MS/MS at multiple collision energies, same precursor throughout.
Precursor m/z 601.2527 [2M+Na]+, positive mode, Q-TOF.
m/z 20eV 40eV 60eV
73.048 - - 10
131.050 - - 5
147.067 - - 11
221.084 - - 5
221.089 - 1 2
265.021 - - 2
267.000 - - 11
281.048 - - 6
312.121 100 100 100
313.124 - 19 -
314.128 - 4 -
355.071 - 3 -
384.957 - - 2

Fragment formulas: 312.121 C16H19NNaO4+. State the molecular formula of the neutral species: C16H19NO4. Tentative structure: O1CCN(C(=O)Cc2coc3ccccc23)C(CCO)C1.
